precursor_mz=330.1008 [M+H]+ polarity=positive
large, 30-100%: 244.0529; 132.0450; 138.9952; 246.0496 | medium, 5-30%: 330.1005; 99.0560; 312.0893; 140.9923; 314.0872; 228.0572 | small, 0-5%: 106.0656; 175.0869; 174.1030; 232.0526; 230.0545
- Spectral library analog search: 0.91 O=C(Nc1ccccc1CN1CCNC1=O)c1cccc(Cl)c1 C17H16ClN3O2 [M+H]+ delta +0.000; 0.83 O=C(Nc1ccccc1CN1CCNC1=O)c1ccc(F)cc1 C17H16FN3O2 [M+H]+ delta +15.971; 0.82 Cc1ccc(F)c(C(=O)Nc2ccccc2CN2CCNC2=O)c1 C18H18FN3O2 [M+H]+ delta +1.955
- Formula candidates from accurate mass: C17H16ClN3O2 (+1.3 ppm), C11H18ClF2N3O4 (-5.7 ppm), C9H21Cl2N7S (-6.4 ppm), C20H12FN3O (-8.9 ppm); 61 CHNOPSFCl formulas within 10 ppm
- What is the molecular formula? C17H16ClN3O2
- Assign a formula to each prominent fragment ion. 244.0529 C14H11ClNO+, 138.9952 C7H4ClO+, 132.0450 C8H6NO+
- Precursor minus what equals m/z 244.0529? C3H6N2O
- Proposed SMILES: O=C(Nc1ccccc1CN1CCNC1=O)c1ccccc1Cl
- Instrument: Bruker timsTOF Pro 2
- Energy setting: 20 eV
- CCS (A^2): 172.7
